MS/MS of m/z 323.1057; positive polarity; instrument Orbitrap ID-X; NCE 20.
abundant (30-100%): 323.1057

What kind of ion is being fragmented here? [M+H]+
Enter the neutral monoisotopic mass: 322.0985
Formulas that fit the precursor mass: C18H15ClN4 (-0.3 ppm), C13H20FO6P (+0.8 ppm), C8H13ClF2N10 (+0.9 ppm), C18H14F4O (+1.1 ppm), C10H21F3N2O2S2 (-3.8 ppm); 36 CHNOPSFCl formulas within 5 ppm
Determine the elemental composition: C18H15ClN4
Formula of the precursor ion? C18H16ClN4+
